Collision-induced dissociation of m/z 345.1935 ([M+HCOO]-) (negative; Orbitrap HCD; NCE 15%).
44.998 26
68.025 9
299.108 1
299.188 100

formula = C17H24N4O
fragments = 299.188 C17H23N4O-, 68.025 C2H2N3-
smiles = CCCc1ccc(C(=O)NC(Cn2ccnn2)C(C)C)cc1
